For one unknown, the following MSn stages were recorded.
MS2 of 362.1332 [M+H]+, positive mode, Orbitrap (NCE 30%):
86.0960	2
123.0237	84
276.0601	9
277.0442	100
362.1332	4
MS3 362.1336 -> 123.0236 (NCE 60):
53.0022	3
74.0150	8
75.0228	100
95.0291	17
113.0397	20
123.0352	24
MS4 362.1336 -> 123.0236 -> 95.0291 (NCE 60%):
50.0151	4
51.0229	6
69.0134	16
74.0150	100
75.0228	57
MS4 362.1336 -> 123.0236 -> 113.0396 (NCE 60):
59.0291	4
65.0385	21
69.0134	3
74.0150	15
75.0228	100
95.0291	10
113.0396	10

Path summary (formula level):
C18H21FN3O2S+ -(C11H17N3OS)-> C7H4FO+ -(CO)-> C6H4F+
FORMULA	C18H20FN3O2S
SMILES	O=C(CCc1csc(NC(=O)c2ccc(F)cc2)n1)NC1CCCC1
